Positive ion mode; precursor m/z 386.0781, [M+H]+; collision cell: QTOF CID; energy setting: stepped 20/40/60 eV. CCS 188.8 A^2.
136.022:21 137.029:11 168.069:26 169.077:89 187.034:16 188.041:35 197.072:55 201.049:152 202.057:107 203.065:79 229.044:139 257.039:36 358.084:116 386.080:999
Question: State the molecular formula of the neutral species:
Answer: C19H13F2N3O2S
Question: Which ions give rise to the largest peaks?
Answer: 358.084 C18H14F2N3OS+
Question: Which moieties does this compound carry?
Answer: amide; benzene ring; furan; thiophene; pyrimidine; aryl fluoride
Question: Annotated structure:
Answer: Cc1nc(-c2ccco2)nc2sc(C(=O)Nc3ccc(F)cc3F)c(C)c12
